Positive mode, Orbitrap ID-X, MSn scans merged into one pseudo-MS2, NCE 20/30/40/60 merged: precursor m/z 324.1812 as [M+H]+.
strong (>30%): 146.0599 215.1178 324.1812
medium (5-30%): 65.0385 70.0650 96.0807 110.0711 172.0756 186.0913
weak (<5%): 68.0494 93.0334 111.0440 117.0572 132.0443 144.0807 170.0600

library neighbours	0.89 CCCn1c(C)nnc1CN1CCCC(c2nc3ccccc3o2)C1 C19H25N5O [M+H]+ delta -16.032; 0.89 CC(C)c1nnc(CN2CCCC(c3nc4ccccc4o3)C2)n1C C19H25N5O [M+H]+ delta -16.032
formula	C18H21N5O
smiles	n1nc(CN2CCCC(c3nc4ccccc4o3)C2)n2c1CCC2
